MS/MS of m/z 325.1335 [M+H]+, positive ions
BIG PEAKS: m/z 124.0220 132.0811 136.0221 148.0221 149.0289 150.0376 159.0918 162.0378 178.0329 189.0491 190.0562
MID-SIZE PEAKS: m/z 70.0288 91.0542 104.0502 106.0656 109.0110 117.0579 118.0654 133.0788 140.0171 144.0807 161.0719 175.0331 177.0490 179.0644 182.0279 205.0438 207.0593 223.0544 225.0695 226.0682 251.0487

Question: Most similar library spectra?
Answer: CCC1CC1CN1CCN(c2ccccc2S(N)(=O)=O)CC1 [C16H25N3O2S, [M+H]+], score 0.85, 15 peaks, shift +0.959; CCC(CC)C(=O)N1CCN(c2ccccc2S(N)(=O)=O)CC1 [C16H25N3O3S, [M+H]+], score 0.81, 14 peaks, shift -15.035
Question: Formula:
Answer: C14H20N4O3S
Question: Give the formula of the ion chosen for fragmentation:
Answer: C14H21N4O3S+
Question: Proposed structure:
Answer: NS(=O)(=O)c1ccccc1N1CCN(C(=O)NC2CC2)CC1
Question: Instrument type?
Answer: Bruker timsTOF Pro 2
Question: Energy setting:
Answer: 40 eV
Question: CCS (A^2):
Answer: 170.6
